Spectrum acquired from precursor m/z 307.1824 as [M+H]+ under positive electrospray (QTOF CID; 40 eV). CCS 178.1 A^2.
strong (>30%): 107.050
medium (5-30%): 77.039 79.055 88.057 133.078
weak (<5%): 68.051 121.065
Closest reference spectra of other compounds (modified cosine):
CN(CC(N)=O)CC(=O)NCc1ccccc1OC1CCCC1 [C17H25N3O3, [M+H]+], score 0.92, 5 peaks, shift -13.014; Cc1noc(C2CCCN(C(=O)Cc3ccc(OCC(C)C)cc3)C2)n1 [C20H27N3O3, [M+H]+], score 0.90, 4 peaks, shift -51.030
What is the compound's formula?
C17H23FN2O2
Can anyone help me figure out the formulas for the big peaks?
133.078 C5H10FN2O+, 107.050 C7H7O+, 88.057 C4H7FN+
Which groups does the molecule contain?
amide; secondary amine; benzene ring; pyrrolidine
Identity:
(2R,4S)-N-{[2-(cyclopentyloxy)phenyl]methyl}-4-fluoropyrrolidine-2-carboxamide
Annotation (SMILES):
O=C(NCc1ccccc1OC1CCCC1)C1CC(F)CN1
